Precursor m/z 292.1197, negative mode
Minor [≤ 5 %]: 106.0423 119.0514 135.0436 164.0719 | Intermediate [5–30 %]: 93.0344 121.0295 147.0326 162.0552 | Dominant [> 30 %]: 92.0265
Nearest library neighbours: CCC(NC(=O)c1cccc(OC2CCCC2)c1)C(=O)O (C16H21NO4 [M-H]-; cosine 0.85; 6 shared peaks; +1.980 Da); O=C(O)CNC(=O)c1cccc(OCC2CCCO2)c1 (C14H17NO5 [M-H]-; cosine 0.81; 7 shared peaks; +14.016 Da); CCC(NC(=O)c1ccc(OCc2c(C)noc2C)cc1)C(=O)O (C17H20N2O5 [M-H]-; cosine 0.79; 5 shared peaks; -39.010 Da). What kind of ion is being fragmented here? [M-H]-. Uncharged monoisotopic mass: 293.1263. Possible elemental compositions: C8H19N7O3S (-0.1 ppm), C15H19NO5 (+2.2 ppm), C16H15N5O (-2.3 ppm), C14H20N3O2P (-8.0 ppm), C12H23NO5S (-9.3 ppm); 22 CHNOPSFCl formulas within 10 ppm. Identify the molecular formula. C15H19NO5. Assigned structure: CC(NC(=O)c1cccc(OCC2CCCO2)c1)C(=O)O. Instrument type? Bruker timsTOF Pro 2. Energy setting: 60 eV. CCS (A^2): 175.3.
